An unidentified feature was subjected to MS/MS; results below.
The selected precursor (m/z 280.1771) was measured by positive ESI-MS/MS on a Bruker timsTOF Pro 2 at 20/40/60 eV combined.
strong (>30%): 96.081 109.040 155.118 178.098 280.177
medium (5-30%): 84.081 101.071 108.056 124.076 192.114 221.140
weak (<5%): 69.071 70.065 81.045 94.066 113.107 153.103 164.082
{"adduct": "[M+H]+", "formula": "C13H21N5O2", "smiles": "CNC(=O)CN1CCC(NC(=O)c2cn(C)cn2)CC1", "name": "1-methyl-N-{1-[(methylcarbamoyl)methyl]piperidin-4-yl}-1H-imidazole-4-carboxamide"}
